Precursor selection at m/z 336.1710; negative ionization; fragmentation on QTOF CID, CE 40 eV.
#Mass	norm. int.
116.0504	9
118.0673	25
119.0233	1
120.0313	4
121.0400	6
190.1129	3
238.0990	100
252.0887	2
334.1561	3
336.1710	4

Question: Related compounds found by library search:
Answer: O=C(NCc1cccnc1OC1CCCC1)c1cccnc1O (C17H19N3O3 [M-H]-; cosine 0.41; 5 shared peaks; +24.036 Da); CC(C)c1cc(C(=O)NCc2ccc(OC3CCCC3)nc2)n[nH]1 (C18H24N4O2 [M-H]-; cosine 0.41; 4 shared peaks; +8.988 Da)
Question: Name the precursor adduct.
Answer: [M-H]-
Question: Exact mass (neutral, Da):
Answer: 337.1790
Question: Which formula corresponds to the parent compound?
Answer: C20H23N3O2
Question: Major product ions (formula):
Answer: 238.0990 C14H12N3O-, 121.0400 C6H5N2O-, 120.0313 C6H4N2O-, 118.0673 C8H8N-, 116.0504 C8H6N-
Question: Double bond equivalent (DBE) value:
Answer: 11
Question: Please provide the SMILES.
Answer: N1(C(=O)c2ccc(NC3CCCCC3O)nc2)CCc2ccccc21
Question: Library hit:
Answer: 2-{[5-(2,3-dihydro-1H-indole-1-carbonyl)pyridin-2-yl]amino}cyclohexan-1-ol
